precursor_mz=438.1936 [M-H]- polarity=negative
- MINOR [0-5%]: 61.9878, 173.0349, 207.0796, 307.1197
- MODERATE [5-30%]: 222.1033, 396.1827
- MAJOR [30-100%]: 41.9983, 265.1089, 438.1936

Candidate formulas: C26H25N5O2 (+0.1 ppm), C18H26F5N5O2 (+0.5 ppm), C13H32F3N7O2S2 (-0.5 ppm), C18H29N7O4S (+1.6 ppm), C17H33N3O8S (+4.6 ppm); 64 CHNOPSFCl formulas within 5 ppm
What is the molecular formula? C26H25N5O2
Label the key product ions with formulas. 396.1827 C24H22N5O-; 265.1089 C15H13N4O-; 222.1033 C14H12N3-; 207.0796 C13H9N3-; 41.9983 CNO-
Canonical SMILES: CC(=O)N1CCC(NC(=O)c2cc(-c3ccccc3)nc3c2c(C)nn3C)c2ccccc21
Instrument: Orbitrap ID-X, MSn scans merged into one pseudo-MS2
Which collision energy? merged NCE 20/30/40/60
